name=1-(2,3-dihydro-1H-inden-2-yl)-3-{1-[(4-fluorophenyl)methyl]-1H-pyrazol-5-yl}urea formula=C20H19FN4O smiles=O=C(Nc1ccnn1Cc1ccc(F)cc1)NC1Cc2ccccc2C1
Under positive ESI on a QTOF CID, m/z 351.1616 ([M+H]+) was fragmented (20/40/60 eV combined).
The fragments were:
109.0455, 1.00 (C7H6F+); 192.0938, 0.35 (C10H11FN3+); 117.0701, 0.12 (C9H9+); 96.0564, 0.11; 351.1624, 0.10 (C20H20FN4O+); 110.0445, 0.08; 83.0300, 0.07; 218.0733, 0.04 (C11H9FN3O+)
